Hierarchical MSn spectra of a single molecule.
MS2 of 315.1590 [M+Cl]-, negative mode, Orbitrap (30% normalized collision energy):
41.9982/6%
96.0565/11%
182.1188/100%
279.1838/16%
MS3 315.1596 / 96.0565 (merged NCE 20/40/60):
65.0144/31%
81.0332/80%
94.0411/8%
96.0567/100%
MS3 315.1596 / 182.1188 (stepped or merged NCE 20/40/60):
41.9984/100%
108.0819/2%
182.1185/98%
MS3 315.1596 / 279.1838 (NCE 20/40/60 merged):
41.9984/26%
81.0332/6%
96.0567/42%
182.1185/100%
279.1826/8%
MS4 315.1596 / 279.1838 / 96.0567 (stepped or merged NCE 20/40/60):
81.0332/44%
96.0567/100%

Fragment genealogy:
C14H24ClN4O2-, minus C10H18ClNO2 gives C4H6N3-
C14H24ClN4O2-, minus C4H8ClN3 gives C10H16NO2-
C14H24ClN4O2-, minus ClH gives C14H23N4O2-, minus C10H17NO2 gives C4H6N3-
Q: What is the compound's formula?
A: C14H24N4O2
Q: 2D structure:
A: C1(C(C)(CO)NC(=O)Nc2ccnn2C)CCCCC1
Q: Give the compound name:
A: 1-(2-cyclohexyl-1-hydroxypropan-2-yl)-3-(1-methyl-1H-pyrazol-5-yl)urea
